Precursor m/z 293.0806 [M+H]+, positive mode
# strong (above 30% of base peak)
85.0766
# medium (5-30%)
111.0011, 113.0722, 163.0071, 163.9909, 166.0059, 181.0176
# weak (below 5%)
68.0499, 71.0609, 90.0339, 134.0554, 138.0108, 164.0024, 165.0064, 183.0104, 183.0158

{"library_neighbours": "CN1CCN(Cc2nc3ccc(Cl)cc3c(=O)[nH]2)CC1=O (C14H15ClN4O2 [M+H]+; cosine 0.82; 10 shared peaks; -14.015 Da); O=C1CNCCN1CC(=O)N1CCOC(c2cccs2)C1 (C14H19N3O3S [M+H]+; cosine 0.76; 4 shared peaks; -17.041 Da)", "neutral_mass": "292.0727", "formula": "C13H13ClN4O2", "fragments": "181.0176 C8H6ClN2O+, 163.9909 C8H3ClNO+, 163.0071 C8H4ClN2+, 113.0722 C5H9N2O+, 85.0766 C4H9N2+, 71.0609 C3H7N2+, 68.0499 C4H6N+", "smiles": "c1cc(Cl)cc2c(=O)[nH]c(CN3CCNC(=O)C3)nc12", "instrument": "Bruker timsTOF Pro 2", "collision_energy": "60 eV", "ccs": "167.9"}
